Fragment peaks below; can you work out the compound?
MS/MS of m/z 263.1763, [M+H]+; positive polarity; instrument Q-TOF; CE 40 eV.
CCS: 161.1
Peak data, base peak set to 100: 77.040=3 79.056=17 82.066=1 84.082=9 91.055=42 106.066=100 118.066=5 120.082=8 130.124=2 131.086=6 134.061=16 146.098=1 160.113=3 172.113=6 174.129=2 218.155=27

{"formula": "C15H22N2O2", "name": "2-(4-ethoxypiperidin-1-yl)-2-phenylacetamide", "smiles": "CCOC1CCN(C(C(N)=O)c2ccccc2)CC1"}
